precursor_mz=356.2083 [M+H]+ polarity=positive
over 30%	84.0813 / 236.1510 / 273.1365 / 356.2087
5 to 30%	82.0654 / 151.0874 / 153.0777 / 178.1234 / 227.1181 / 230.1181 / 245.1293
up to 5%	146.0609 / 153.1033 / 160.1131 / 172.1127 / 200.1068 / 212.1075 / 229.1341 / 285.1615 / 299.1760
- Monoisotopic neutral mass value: 355.2008
- Possible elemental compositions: C19H25N5O2 (+0.6 ppm), C13H30ClN5O4 (+6.7 ppm), C14H31FN3O4P (-7.3 ppm); 32 CHNOPSFCl formulas within 10 ppm
- Formula: C19H25N5O2
- Which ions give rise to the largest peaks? 273.1365 C14H17N4O2+, 236.1510 C11H18N5O+, 178.1234 C11H16NO+, 84.0813 C5H10N+, 82.0654 C5H8N+
- In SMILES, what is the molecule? CC1CN(C(=O)c2cn(C3CCNCC3)nn2)CC(c2ccccc2)O1
- Instrument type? Bruker timsTOF Pro 2
- Energy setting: 20 eV
- Collision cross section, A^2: 202.2
